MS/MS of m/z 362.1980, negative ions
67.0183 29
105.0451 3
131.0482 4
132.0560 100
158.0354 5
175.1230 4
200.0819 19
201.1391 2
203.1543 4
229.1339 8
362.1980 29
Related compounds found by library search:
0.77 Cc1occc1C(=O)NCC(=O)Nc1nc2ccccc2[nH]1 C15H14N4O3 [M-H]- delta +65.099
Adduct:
[M-H]-
Formulas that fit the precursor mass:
C21H25N5O (-1.7 ppm), C10H27F2N7O5 (+3.0 ppm), C14H30N5O4P (+4.8 ppm); 15 CHNOPSFCl formulas within 5 ppm
Best-fit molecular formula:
C21H25N5O
Which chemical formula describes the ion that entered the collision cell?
C21H24N5O-
Hydrogen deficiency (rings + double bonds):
12
Canonical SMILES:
C(=O)(Nc1ccc2[nH]ncc2c1)C1CCn2c(cnc2C2CCCCC2)C1
MS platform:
Orbitrap ID-X
CE:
45% (normalized)
